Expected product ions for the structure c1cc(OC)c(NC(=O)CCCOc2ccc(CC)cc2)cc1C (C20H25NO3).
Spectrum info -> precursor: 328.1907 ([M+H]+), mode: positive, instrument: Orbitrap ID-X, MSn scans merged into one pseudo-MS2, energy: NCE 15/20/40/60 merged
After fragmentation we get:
69.0333:24[C4H5O+] 123.0677:38[C7H9NO+] 135.0803:26[C9H11O+] 138.0912:33[C8H12NO+] 149.0470:21[C8H7NO2+] 173.0961:25[C12H13O+] 191.1065:55[C12H15O2+] 206.1175:100[C12H16NO2+]
